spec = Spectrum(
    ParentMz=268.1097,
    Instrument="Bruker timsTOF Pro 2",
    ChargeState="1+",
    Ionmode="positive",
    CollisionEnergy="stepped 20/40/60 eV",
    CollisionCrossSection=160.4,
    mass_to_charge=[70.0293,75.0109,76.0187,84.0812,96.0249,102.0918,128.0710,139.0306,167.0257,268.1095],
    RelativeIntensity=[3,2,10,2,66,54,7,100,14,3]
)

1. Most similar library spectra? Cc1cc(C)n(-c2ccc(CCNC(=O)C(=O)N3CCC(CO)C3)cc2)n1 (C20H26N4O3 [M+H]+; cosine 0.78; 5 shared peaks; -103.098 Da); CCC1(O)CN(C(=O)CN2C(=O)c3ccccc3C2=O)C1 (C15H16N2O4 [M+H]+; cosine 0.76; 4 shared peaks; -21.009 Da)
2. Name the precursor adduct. [M+H]+
3. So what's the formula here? C12H14FN3O3
4. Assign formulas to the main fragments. 167.0257 C7H4FN2O2+; 139.0306 C6H4FN2O+; 128.0710 C6H10NO2+; 102.0918 C5H12NO+; 96.0249 C5H3FN+; 76.0187 C5H2N+
5. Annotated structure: CC1CN(C(=O)C(=O)Nc2ccc(F)cn2)CCO1
